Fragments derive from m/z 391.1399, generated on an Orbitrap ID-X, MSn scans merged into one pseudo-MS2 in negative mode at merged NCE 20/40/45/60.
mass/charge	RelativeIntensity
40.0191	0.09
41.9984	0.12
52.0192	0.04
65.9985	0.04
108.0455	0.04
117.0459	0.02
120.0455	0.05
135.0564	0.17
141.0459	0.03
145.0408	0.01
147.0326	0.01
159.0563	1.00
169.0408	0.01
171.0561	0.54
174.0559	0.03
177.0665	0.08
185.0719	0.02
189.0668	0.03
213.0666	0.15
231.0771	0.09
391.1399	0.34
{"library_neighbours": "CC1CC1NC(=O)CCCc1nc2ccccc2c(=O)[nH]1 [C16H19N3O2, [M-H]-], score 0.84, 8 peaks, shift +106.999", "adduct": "[M-H]-", "candidate_formulas": "C15H25ClN4O6 (+2.3 ppm), C21H20N4O4 (-3.3 ppm), C13H22ClFN8O3 (-4.0 ppm); 70 CHNOPSFCl formulas within 5 ppm", "formula": "C21H20N4O4", "diagnostic_ions": "41.9984 = cyanate", "smiles": "CN1C(=O)COc2cc(NC(=O)CCCc3nc(=O)c4ccccc4[nH]3)ccc21"}
